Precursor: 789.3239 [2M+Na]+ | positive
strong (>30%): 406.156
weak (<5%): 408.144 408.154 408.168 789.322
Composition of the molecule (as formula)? C21H25N3O2S. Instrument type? Bruker timsTOF Pro 2. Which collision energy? 20 eV. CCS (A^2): 269.9.
